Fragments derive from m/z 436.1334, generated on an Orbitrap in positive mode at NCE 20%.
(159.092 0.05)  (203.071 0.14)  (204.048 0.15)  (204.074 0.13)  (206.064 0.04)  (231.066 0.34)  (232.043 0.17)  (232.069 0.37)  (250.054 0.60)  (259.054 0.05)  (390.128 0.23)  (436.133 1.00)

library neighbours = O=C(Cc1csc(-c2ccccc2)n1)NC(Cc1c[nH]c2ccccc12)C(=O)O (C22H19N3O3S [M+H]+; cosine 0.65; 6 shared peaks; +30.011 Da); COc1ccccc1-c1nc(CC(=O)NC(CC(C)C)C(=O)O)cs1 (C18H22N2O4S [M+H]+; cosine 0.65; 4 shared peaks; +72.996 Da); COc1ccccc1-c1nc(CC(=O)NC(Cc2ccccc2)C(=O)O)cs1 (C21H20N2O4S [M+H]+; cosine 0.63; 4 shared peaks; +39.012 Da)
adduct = [M+H]+
formula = C23H21N3O4S
precursor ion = C23H22N3O4S+
fragments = 390.128 C22H20N3O2S+, 232.043 C12H10NO2S+, 206.064 C11H12NOS+, 204.048 C11H10NOS+, 159.092 C10H11N2+
neutral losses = CH2O2 (formic acid (or H2O + CO)) to 390.128
rdbe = 15
smiles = COc1ccccc1-c1nc(CC(=O)NC(Cc2c[nH]c3ccccc23)C(=O)O)cs1
